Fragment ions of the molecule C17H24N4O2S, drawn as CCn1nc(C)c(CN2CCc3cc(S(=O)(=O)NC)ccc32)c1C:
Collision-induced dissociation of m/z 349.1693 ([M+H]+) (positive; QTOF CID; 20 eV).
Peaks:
137.1078 100 C8H13N2+
254.1656 35 C16H20N3+
318.1277 32 C16H20N3O2S+
320.1258 3
349.1697 4 C17H25N4O2S+
CCS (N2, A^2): 193.1
